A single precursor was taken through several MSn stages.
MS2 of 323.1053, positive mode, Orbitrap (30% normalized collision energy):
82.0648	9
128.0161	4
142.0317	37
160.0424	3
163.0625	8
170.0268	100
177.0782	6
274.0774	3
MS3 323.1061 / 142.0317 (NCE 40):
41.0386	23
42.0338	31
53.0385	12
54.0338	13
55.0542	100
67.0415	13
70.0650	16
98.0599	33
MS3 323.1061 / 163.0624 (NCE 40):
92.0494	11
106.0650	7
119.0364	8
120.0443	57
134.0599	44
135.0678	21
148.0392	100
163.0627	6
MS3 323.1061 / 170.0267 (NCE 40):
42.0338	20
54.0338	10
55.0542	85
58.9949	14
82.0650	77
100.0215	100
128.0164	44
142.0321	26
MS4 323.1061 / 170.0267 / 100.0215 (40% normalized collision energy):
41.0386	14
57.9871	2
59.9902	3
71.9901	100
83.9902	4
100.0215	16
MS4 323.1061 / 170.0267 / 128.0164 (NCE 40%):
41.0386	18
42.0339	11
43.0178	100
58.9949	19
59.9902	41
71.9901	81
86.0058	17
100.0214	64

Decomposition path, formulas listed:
C15H19N2O4S+, minus C9H11NO3 gives C6H8NOS+
C15H19N2O4S+, minus C6H10NO2S gives C9H9NO2+
C15H19N2O4S+, minus C8H11NO2 gives C7H8NO2S+, minus C3H2O2 gives C4H6NS+
C15H19N2O4S+, minus C8H11NO2 gives C7H8NO2S+, minus C2H2O gives C5H6NOS+
What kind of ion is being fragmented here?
[M+H]+
MolecularFormula:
C15H18N2O4S
What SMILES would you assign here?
Cc1nc(SCC(=O)Nc2ccc(OC)c(OC)c2)oc1C
